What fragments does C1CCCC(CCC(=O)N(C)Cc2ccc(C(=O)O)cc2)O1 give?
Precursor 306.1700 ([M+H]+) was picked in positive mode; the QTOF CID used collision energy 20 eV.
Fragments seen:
1) <81.070, 4>
2) <95.086, 7>
3) <97.065, 16>
4) <123.081, 18>
5) <135.044, 11>
6) <141.091, 90>
7) <148.076, 4>
8) <166.087, 16>
9) <288.160, 10>
10) <306.171, 100>
